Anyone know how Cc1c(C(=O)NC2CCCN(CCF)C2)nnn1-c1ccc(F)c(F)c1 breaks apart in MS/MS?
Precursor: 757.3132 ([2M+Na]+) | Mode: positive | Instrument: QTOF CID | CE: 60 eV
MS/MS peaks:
strong (>30%): 370.1447 [C17H19F2N5NaO+]
